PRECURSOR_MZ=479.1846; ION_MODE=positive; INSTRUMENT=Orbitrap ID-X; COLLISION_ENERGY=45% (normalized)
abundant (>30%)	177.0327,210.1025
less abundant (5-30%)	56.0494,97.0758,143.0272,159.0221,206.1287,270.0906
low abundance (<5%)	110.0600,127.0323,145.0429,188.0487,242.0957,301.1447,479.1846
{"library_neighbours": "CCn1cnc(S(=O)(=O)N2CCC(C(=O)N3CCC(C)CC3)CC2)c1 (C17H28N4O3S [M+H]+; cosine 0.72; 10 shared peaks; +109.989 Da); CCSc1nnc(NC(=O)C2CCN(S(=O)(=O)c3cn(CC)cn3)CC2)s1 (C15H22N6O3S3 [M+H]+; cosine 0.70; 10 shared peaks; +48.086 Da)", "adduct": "[M+H]+", "formula": "C24H26N6O3S", "fragments": "270.0906 C11H16N3O3S+; 210.1025 C13H12N3+; 159.0221 C5H7N2O2S+; 143.0272 C5H7N2OS+; 97.0758 C5H9N2+; 56.0494 C3H6N+", "groups": "amide, sulfonamide, benzene ring, piperidine, imidazole", "smiles": "CCn1cnc(S(=O)(=O)N2CCCC(C(=O)Nc3ccc(-c4nc5ccccc5[nH]4)cc3)C2)c1", "name": "N-[4-(1H-1,3-BENZODIAZOL-2-YL)PHENYL]-1-[(1-ETHYL-1H-IMIDAZOL-4-YL)SULFONYL]PIPERIDINE-3-CARBOXAMIDE"}
